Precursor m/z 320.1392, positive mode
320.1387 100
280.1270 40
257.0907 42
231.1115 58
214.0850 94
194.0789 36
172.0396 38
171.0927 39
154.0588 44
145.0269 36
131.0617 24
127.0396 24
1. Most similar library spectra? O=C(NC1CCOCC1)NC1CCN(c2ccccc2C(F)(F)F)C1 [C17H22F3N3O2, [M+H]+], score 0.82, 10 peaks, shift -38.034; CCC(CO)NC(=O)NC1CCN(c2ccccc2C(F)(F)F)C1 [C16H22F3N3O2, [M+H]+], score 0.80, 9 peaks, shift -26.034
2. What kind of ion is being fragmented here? [M+H]+
3. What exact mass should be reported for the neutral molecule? 319.1308
4. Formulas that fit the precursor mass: C14H17F4N3O (+3.6 ppm), C8H19F2N5O6 (+5.0 ppm), C17H22NO3P (-5.7 ppm), C7H14F5N9 (+8.4 ppm); 44 CHNOPSFCl formulas within 10 ppm
5. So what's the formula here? C14H17F4N3O
6. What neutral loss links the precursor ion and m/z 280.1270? F2H2
7. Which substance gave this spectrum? 3-(2-fluoroethyl)-1-{1-[2-(trifluoromethyl)phenyl]pyrrolidin-3-yl}urea
8. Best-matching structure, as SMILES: O=C(NCCF)NC1CCN(c2ccccc2C(F)(F)F)C1
9. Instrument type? Bruker timsTOF Pro 2
10. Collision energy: stepped 20/40/60 eV
11. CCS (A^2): 164.0
